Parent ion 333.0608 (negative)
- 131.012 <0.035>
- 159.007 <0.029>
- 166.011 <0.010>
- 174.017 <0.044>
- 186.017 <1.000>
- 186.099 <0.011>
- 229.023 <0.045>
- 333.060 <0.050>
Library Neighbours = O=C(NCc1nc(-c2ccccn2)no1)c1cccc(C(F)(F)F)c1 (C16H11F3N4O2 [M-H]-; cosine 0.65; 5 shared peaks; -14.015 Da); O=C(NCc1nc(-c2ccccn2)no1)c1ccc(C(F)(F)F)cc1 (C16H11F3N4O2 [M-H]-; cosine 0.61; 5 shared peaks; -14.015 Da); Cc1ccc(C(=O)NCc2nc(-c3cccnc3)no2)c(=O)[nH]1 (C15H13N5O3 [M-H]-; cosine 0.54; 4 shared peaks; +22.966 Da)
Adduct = [M-H]-
Formula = C15H9F3N4O2
Fragments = 186.017 C8H3F3NO-; 174.017 C7H3F3NO-; 131.012 C6H2F3-
Smiles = O=C(NCc1nc(-c2ccccn2)no1)c1cc(F)c(F)c(F)c1
Instrument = Bruker timsTOF Pro 2
Collision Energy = 20 eV
Ccs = 176.4
